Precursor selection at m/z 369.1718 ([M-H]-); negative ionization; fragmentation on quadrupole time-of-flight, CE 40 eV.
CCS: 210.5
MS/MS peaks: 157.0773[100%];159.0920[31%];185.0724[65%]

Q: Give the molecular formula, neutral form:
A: C23H22N4O
Q: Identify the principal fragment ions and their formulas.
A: 185.0724 C11H9N2O-; 159.0920 C10H11N2-; 157.0773 C10H9N2-
Q: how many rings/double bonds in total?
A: 15
Q: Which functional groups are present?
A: amide, benzene ring, pyridine, imidazole
Q: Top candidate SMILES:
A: Cc1cccc2[nH]c(CCC(=O)NCc3ccc(-c4ccncc4)cc3)nc12
Q: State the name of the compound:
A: 3-(4-methyl-1H-1,3-benzodiazol-2-yl)-N-{[4-(pyridin-4-yl)phenyl]methyl}propanamide
